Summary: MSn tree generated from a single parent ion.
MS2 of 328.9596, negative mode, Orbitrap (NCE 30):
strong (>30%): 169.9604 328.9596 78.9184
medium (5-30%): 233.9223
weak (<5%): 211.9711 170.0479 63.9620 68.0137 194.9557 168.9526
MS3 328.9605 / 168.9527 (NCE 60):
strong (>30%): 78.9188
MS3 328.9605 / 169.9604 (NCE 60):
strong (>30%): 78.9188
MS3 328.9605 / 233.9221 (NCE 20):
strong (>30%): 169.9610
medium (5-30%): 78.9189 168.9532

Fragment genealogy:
C11H10BrN2O3S-, minus C5H6NO3S gives C6H4BrN-
C11H10BrN2O3S-, minus C5H5NO3S gives C6H5BrN-
C11H10BrN2O3S-, minus C5H5NO gives C6H5BrNO2S-
adduct	[M-H]-
formula	C11H11BrN2O3S
smiles	Cc1noc(C)c1S(=O)(=O)Nc1ccc(Br)cc1
